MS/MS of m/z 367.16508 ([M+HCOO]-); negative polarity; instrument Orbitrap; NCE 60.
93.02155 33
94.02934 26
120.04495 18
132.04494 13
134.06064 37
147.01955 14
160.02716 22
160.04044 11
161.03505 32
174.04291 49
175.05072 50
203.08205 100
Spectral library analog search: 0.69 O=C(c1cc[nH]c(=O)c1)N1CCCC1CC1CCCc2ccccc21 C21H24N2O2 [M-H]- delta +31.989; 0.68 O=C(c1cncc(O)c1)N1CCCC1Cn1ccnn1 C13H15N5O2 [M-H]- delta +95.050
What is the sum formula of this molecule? C20H22N2O2
What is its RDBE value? 11
Top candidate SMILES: Cc1ccccc1C1CC(N(C(=O)c2cncc(O)c2)C2CC2)C1
